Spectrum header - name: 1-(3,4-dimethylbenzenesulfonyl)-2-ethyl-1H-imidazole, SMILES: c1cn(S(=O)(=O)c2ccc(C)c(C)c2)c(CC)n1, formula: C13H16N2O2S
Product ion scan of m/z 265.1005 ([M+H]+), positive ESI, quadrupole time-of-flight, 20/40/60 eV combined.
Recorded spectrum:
- s (over 30%): 265.1013,169.0326,105.0709
- m (5 to 30%): 133.0771,103.0554,79.0558,77.0400
CCS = 158.1
